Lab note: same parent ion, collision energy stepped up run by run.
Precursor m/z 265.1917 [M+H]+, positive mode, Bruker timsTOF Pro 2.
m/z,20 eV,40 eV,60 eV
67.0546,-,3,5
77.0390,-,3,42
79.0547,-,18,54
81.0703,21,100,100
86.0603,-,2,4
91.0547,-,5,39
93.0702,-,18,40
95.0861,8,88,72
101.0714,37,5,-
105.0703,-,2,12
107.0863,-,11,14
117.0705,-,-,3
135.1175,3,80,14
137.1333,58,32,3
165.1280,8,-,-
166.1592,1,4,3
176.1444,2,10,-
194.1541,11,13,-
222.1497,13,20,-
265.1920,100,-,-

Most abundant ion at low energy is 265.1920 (C15H25N2O2+); at high energy it is 81.0703 (C6H9+).
Question: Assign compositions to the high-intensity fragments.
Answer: 222.1497 C13H20NO2+, 194.1541 C12H20NO+, 137.1333 C10H17+, 135.1175 C10H15+, 107.0863 C8H11+, 105.0703 C8H9+, 101.0714 C4H9N2O+, 95.0861 C7H11+
Question: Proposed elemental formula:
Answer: C15H24N2O2
Question: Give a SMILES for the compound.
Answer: CN1CN(C(=O)C2CCC3CCCCC3C2)CC1=O
Question: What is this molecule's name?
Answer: 1-(decahydronaphthalene-2-carbonyl)-3-methylimidazolidin-4-one
